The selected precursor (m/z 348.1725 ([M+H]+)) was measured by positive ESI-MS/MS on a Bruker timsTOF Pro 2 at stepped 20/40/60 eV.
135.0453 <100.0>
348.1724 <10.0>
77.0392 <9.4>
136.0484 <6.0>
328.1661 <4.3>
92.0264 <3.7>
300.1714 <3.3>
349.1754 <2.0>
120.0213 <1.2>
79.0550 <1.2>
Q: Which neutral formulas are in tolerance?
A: C18H22FN3O3 (+2.0 ppm), C15H29ClF3NS (-2.6 ppm), C13H28F3N3S2 (-7.1 ppm); 52 CHNOPSFCl formulas within 10 ppm
Q: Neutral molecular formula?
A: C18H22FN3O3
Q: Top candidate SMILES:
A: COc1ccccc1-c1nc(C2CCN(C(=O)C(C)(C)F)CC2)no1
Q: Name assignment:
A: 2-fluoro-1-{4-[5-(2-methoxyphenyl)-1,2,4-oxadiazol-3-yl]piperidin-1-yl}-2-methylpropan-1-one
